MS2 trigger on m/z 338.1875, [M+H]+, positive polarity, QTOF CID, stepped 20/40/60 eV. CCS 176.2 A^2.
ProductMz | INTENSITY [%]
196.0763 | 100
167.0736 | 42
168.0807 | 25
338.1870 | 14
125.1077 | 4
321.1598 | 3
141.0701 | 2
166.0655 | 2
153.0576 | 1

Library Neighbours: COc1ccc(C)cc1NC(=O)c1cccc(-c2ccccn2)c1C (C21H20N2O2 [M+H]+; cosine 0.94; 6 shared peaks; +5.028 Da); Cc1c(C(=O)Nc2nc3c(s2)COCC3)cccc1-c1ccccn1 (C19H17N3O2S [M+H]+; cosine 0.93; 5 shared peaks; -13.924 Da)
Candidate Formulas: C10H24FN9OS (-1.9 ppm), C19H28ClNO2 (-1.9 ppm), C14H25F2N3O4 (-3.2 ppm), C20H23N3O2 (+3.5 ppm), C17H27N3O2S (-6.4 ppm); 28 CHNOPSFCl formulas within 10 ppm
Formula: C20H23N3O2
Precursor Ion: C20H24N3O2+
Fragments: 321.1598 C20H21N2O2+, 196.0763 C13H10NO+, 168.0807 C12H10N+, 167.0736 C12H9N+, 125.1077 C7H13N2+
Smiles: Cc1c(C(=O)NC2CCCC(C(N)=O)C2)cccc1-c1ccccn1
Name: N-(3-carbamoylcyclohexyl)-2-methyl-3-(pyridin-2-yl)benzamide
